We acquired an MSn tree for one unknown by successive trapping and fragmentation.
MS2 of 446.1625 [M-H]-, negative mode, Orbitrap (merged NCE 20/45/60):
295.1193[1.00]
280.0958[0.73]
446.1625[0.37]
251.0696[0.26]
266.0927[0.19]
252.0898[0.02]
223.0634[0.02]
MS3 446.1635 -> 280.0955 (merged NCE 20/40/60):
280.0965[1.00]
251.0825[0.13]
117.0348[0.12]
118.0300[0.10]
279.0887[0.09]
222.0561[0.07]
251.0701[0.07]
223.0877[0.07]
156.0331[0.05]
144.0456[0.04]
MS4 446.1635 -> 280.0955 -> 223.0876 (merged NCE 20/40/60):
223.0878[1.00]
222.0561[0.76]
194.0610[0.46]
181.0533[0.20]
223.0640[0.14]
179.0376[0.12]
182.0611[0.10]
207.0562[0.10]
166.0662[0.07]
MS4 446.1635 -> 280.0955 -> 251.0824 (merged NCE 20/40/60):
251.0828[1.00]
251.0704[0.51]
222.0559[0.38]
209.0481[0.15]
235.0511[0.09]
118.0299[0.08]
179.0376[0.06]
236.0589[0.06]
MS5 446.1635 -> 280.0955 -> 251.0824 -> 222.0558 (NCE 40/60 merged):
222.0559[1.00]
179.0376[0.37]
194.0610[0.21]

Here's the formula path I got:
C24H21FN5O3- -(C9H9FNO)-> C15H12N4O2- -(HN2)-> C15H11N2O2- -(CH3N)-> C14H8NO2-
FORMULA	C24H22FN5O3
SMILES	O=c1c2c(nc3cc(-c4ccc(OC)cc4)[nH]n13)CCN(C(=O)NCc1cccc(F)c1)C2
